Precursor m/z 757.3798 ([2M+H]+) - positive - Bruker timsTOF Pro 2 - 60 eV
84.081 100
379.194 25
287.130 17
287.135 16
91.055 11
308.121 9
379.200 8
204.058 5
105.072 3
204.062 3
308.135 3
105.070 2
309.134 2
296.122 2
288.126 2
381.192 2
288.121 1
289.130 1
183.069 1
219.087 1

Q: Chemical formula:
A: C22H26N4S
Q: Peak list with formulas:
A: 379.194 C22H27N4S+; 308.121 C18H18N3S+; 204.058 C10H10N3S+; 91.055 C7H7+; 84.081 C5H10N+
Q: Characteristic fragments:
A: 91.055 = benzyl/tropylium
Q: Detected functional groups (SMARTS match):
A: tertiary amine; thioether; benzene ring; pyrrolidine
Q: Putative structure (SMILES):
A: C1CCN(Cc2nnc(SCCc3ccccc3)n2Cc2ccccc2)C1
Q: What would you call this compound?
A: 4-benzyl-3-[(2-phenylethyl)sulfanyl]-5-[(pyrrolidin-1-yl)methyl]-4H-1,2,4-triazole
